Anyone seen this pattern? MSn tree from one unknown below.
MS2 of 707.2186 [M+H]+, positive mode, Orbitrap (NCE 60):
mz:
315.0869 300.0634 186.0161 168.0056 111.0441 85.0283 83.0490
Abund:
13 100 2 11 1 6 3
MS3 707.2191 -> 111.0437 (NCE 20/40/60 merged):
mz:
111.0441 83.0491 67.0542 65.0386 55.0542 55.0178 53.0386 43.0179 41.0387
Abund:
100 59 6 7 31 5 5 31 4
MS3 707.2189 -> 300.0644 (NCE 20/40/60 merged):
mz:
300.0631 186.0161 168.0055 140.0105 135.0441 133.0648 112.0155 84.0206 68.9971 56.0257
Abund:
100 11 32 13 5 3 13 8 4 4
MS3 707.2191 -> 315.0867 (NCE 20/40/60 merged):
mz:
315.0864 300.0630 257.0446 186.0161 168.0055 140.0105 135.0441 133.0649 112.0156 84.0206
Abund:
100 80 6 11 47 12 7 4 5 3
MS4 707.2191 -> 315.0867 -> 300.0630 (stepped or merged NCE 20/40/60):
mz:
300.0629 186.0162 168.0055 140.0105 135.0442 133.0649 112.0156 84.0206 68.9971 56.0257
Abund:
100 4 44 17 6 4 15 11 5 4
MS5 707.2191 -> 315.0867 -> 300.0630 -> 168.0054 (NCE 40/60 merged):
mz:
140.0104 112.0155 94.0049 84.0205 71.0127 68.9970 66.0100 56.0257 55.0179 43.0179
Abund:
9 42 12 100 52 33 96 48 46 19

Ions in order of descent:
C33H39O17+ -(C27H32O15)-> C6H7O2+
C33H39O17+ -(C17H27O11)-> C16H12O6+
C33H39O17+ -(C16H24O11)-> C17H15O6+ -(CH3)-> C16H12O6+ -(C9H8O)-> C7H4O5+
Question: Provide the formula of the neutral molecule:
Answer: C33H38O17
Question: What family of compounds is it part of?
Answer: Flavonoids / Flavonoid glycosides
Question: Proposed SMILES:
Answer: COc1ccc(-c2cc(=O)c3c(O)c(OC)c(OC4OC(COC5OC(C)C(O)C(OC(C)=O)C5OC(C)=O)C(O)C(O)C4O)cc3o2)cc1
Question: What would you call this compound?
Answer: Isolinariinn C
